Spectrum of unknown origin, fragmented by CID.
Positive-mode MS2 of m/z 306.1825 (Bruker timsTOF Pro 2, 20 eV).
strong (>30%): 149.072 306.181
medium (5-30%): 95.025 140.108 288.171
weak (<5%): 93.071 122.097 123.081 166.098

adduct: [M+H]+
formula: C16H23N3O3
smiles: O=C(NC1CC(O)C12CCOCC2)c1cnn(CC2CC2)c1
